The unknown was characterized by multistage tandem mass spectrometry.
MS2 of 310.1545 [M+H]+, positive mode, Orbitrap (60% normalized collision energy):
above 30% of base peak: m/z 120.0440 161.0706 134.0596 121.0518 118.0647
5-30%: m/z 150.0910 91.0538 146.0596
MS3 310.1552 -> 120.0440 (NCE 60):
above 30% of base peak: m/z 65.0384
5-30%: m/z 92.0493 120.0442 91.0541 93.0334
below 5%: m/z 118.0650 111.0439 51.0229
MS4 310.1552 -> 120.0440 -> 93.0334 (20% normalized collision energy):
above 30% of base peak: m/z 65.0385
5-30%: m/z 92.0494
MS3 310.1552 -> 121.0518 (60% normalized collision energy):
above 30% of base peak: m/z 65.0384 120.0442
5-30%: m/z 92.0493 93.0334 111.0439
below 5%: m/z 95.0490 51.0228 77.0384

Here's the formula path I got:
C18H20N3O2+ -(C11H14N2O)-> C7H6NO+ -(CHN)-> C6H5O+
C18H20N3O2+ -(C11H13N2O)-> C7H7NO+
FORMULA	C18H19N3O2
SMILES	COc1ccccc1N1CCN(c2nc3ccccc3o2)CC1
